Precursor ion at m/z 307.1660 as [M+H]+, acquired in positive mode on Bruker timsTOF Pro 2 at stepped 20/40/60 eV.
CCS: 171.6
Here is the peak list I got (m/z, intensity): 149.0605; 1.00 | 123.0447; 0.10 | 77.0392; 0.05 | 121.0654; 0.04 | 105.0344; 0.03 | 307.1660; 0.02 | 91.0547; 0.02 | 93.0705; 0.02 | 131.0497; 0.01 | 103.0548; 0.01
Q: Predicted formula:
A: C16H22N2O4
Q: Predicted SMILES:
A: COCC1(C(N)=O)CCCN1Cc1ccc2c(c1)OCCO2
